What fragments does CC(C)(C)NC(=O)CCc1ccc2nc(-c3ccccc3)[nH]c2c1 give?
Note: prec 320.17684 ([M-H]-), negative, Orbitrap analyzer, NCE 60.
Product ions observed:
58.02932, 0.02 <C2H4NO-> | 206.08385, 1.00 <C14H10N2-> | 219.09152, 0.10 <C15H11N2-> | 264.11301, 0.20 <C16H14N3O-> | 320.17578, 0.13 <C20H22N3O->
